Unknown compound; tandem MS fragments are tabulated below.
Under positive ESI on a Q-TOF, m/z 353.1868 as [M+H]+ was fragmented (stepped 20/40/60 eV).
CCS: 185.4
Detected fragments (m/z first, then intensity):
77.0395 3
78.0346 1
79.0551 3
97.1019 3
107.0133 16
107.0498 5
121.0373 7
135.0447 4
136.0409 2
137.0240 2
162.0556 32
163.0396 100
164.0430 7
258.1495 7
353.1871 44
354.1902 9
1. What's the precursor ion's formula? C21H25N2O3+
2. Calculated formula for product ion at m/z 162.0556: C9H8NO2+
3. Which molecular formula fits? C21H24N2O3
4. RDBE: 11
5. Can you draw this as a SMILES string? O=C(c1cccc2c1OCCO2)N(CC1CCCCC1)c1ccccn1
